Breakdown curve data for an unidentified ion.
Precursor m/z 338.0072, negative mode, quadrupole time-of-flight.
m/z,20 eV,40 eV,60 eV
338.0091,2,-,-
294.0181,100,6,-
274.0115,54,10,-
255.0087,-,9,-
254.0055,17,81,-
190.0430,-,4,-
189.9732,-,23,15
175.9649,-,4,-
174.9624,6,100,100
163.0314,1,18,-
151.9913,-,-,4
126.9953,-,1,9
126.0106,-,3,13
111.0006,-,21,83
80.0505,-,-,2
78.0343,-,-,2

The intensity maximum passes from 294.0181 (C11H11ClF2NO2S-) at low energy to 174.9624 (C6H4ClO2S-) at high energy.
Adduct: [M-H]-
Fragments: 294.0181 C11H11ClF2NO2S-, 274.0115 C11H10ClFNO2S-, 189.9732 C6H5ClNO2S-, 174.9624 C6H4ClO2S-, 111.0006 C6H4Cl-
Formula: C12H12ClF2NO4S
Smiles: O=C(O)C1CN(S(=O)(=O)c2cccc(Cl)c2)CCC1(F)F
